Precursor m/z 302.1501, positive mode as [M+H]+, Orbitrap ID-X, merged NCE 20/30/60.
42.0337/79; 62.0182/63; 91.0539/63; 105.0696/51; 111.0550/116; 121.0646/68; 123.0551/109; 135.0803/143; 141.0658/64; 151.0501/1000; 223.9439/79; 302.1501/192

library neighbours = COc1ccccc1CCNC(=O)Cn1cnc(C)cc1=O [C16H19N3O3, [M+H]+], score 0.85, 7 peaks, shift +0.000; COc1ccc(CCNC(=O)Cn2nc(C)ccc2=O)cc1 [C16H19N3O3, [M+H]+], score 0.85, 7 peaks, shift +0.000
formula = C16H19N3O3
smiles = COc1ccc(CCNC(=O)Cn2cncc(C)c2=O)cc1
